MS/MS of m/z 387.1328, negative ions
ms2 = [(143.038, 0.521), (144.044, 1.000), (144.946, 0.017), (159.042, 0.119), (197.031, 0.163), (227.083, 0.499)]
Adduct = [M-H]-
Neutral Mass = 388.1399
Formula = C21H19F3N2O2
Fragments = 227.083 C13H11N2O2-, 159.042 C8H6F3-, 144.044 C9H6NO-, 143.038 C9H5NO-
Smiles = CC(Cc1ccccc1C(F)(F)F)N(C)C(=O)c1c[nH]c(=O)c2ccccc12
Instrument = Bruker timsTOF Pro 2
Collision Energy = 60 eV
Ccs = 205.4
